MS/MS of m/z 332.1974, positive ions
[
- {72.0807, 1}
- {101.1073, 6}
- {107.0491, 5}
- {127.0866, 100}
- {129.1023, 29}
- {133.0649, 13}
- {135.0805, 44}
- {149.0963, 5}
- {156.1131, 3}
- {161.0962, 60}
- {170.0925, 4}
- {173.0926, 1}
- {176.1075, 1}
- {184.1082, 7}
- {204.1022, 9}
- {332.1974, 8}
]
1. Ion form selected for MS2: [M+H]+
2. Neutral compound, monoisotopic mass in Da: 331.1896
3. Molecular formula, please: C18H25N3O3
4. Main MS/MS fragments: 204.1022 C12H14NO2+; 184.1082 C8H14N3O2+; 161.0962 C11H13O+; 135.0805 C9H11O+; 133.0649 C9H9O+; 129.1023 C6H13N2O+; 127.0866 C6H11N2O+; 101.1073 C5H13N2+
5. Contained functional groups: lactam, urea, benzene ring, piperazine
6. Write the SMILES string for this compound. CCOc1ccc(C2CC2NC(=O)N2CC(=O)N(C)C(C)C2)cc1
7. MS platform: Orbitrap ID-X
8. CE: NCE 20
